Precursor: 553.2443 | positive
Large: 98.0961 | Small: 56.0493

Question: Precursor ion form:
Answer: [M+H]+
Question: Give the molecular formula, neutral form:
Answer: C32H32N4O5
Question: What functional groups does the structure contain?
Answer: amide; tertiary amine; benzene ring; pyridine; pyrrolidine
Question: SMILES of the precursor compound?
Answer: c1(OCCN2CCCC2)ccc2cc(C(=O)Nc3cc(NC(=O)c4ccc5c(c4)OCCO5)ccc3C)ccc2n1
Question: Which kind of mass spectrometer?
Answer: Orbitrap ID-X
Question: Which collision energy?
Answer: NCE 30
